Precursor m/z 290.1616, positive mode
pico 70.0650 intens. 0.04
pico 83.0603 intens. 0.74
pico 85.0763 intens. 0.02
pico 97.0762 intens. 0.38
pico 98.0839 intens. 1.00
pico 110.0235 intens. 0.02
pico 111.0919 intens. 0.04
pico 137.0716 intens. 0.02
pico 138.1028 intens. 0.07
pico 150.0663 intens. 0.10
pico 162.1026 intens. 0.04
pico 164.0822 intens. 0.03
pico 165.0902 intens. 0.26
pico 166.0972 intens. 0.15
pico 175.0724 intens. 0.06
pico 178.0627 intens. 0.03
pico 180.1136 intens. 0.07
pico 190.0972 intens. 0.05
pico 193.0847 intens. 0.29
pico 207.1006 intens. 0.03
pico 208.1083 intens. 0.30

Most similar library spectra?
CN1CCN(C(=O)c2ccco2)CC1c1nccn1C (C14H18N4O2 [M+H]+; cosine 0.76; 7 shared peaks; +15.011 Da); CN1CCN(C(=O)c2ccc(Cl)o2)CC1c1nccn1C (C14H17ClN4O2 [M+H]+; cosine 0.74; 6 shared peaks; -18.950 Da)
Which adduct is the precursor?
[M+H]+
Which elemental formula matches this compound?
C14H19N5O2
Neutral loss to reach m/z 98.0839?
C9H10N3O2
Proposed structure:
Cc1cc(C(=O)N2CCN(C)C(c3nccn3C)C2)no1
MS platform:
Bruker timsTOF Pro 2
CE:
40 eV
CCS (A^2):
162.7
